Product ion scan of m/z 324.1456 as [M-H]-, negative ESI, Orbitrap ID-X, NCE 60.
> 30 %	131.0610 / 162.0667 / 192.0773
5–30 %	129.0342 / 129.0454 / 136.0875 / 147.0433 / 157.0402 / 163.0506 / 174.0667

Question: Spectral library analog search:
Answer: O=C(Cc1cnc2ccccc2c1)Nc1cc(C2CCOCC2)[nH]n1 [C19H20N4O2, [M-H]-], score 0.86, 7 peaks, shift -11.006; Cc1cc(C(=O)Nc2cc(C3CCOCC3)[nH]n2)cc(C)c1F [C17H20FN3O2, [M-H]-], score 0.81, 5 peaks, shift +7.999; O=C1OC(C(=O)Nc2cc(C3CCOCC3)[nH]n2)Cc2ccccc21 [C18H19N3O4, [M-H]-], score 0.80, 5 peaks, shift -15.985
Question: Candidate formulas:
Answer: C12H19F4N5O (+0.9 ppm), C9H20F5N5O2 (-2.6 ppm), C17H19N5O2 (-3.1 ppm); 15 CHNOPSFCl formulas within 5 ppm
Question: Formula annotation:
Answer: C17H19N5O2
Question: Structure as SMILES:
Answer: O=C(Cc1ccc2cn[nH]c2c1)Nc1cc(C2CCOCC2)[nH]n1
